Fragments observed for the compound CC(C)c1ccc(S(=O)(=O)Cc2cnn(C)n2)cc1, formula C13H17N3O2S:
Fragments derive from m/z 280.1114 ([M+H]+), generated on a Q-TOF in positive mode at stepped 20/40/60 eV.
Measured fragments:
69.0456:8 91.0549:3[C7H7+] 96.0565:100[C4H6N3+] 104.0626:8[C8H8+] 117.0706:6[C9H9+] 118.0783:5[C9H10+] 139.0220:3[C7H7OS+] 152.0296:7 167.0536:58[C9H11OS+]
